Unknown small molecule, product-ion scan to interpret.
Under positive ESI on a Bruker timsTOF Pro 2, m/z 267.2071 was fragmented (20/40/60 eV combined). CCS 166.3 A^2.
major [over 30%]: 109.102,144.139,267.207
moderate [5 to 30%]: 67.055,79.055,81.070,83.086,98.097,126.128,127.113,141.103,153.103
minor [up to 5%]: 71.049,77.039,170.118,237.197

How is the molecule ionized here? [M+H]+. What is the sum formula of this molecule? C15H26N2O2. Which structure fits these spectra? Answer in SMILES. CC(C)C1OCCC1CNC(=O)NC1CC=CCC1. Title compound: 1-(cyclohex-3-en-1-yl)-3-{[(2R,3R)-2-(propan-2-yl)oxolan-3-yl]methyl}urea.
